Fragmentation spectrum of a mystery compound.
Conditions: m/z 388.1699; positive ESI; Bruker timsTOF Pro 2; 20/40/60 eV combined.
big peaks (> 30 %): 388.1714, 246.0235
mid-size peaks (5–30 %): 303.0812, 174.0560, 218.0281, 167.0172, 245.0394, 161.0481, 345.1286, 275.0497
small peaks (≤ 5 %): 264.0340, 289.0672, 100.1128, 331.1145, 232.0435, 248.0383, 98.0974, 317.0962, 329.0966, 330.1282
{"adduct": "[M+H]+", "fragments": "345.1286 C18H21N2O3S+, 303.0812 C15H15N2O3S+, 275.0497 C13H11N2O3S+, 246.0235 C12H8NO3S+, 218.0281 C11H8NO2S+", "formula": "C20H25N3O3S", "smiles": "CCCN1CCCN(C(=O)c2csc(-c3ccc4c(c3)OCCO4)n2)CC1", "name": "1-[2-(2,3-dihydro-1,4-benzodioxin-6-yl)-1,3-thiazole-4-carbonyl]-4-propyl-1,4-diazepane"}
